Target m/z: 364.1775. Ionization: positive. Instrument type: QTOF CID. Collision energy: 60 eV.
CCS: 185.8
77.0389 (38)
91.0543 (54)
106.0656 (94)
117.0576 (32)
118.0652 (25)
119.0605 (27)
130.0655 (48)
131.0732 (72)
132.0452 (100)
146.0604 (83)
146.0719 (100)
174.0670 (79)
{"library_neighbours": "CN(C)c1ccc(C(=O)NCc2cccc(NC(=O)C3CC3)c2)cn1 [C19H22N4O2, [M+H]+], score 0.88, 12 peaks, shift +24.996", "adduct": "[M+H]+", "candidate_formulas": "C13H26F4N3O2P (+1.0 ppm), C17H22FN5O3 (-1.2 ppm), C20H21N5O2 (+1.9 ppm), C18H31Cl2NO2 (-8.2 ppm); 57 CHNOPSFCl formulas within 10 ppm", "formula": "C20H21N5O2", "diagnostic_ions": "91.0543 = benzyl/tropylium, 77.0389 = phenyl", "groups": "amide, benzene ring, pyridine, pyrazole", "smiles": "Cc1nn(C)c2ncc(C(=O)NCc3cccc(NC(=O)C4CC4)c3)cc12"}
